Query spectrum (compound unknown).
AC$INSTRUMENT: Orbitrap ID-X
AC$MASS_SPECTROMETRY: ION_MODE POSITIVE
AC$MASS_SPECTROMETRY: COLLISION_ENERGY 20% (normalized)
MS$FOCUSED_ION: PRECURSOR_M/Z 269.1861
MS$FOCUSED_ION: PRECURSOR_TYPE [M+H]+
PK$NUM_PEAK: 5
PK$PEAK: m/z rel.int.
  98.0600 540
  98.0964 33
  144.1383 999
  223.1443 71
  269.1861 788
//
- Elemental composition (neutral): C14H24N2O3
- Top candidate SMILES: CCOCC1CCCN(C(=O)C2CCCC(=O)N2)C1
